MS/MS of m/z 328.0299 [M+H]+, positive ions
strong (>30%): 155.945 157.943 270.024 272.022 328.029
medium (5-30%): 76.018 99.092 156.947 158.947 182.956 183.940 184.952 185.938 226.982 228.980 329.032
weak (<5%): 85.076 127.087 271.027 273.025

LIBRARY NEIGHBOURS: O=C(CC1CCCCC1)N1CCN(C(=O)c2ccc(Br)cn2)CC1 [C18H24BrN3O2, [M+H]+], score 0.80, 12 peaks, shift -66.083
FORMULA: C12H14BrN3O3
FRAGMENTS: 270.024 C10H13BrN3O+, 226.982 C8H8BrN2O+, 183.940 C6H3BrNO+, 182.956 C6H4BrN2+, 155.945 C5H3BrN+, 127.087 C6H11N2O+, 99.092 C5H11N2+, 76.018 C5H2N+
SMILES: O=C(CO)N1CCN(C(=O)c2ccc(Br)cn2)CC1
INSTRUMENT: Bruker timsTOF Pro 2
COLLISION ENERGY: 20/40/60 eV combined
CCS: 158.6
